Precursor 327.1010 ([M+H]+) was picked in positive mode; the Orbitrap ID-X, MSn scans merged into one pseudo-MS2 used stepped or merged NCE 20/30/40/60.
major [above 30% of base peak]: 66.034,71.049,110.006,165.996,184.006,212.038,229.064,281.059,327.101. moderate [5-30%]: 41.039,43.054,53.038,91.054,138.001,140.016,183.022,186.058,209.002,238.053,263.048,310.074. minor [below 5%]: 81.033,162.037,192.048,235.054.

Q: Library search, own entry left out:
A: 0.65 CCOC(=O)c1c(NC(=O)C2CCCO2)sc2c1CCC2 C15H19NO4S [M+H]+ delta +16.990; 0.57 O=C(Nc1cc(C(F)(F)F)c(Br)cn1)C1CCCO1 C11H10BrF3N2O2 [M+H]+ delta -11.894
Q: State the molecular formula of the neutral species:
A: C14H18N2O5S
Q: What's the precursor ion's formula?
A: C14H19N2O5S+
Q: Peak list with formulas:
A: 281.059 C12H13N2O4S+; 165.996 C7H4NO2S+; 71.049 C4H7O+
Q: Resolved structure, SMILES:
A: CCOC(=O)c1sc(NC(=O)C2CCCO2)c(C(N)=O)c1C
